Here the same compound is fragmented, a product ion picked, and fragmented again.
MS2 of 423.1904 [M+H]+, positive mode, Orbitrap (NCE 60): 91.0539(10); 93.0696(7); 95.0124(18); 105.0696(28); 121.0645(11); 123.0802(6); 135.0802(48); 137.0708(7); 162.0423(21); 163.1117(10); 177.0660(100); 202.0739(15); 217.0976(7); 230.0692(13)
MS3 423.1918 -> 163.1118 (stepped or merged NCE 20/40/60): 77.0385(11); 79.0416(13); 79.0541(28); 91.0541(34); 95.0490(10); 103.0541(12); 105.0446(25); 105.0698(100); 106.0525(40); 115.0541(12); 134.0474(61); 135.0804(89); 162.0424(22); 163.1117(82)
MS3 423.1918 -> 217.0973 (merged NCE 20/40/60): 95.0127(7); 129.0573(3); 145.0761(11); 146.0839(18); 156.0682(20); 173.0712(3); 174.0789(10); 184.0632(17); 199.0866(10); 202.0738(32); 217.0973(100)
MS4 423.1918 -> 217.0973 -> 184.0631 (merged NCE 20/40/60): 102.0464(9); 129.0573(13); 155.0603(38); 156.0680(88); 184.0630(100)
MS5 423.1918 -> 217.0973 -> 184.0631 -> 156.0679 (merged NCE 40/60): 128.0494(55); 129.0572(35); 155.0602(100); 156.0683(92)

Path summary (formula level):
C24H27N2O5+ -(C13H12N2O4)-> C11H15O+
C24H27N2O5+ -(C12H14O3)-> C12H13N2O2+ -(CH5O)-> C11H8N2O+ -(CO)-> C10H8N2+
Formula: C24H26N2O5
SMILES: N(C(=O)c1ccco1)c1ccc(OC)c(NC(=O)COc2cc(C)ccc2C(C)C)c1
